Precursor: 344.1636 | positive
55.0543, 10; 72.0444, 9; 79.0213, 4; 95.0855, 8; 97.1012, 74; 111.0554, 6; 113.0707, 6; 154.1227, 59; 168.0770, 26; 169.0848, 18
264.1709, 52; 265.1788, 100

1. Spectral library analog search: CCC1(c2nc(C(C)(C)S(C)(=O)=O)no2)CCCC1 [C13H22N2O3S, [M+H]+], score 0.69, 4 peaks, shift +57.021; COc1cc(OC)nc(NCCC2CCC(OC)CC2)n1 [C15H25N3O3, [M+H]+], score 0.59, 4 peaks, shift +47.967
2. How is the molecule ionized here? [M+H]+
3. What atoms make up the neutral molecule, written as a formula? C15H25N3O4S
4. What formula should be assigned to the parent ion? C15H26N3O4S+
5. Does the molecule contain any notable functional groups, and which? amide, sulfone
6. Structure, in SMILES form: O=S(C)(=O)C(C)(C)c1nnc(C(=O)N(C)CC2CCCCC2)o1
7. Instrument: Orbitrap ID-X
8. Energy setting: NCE 30
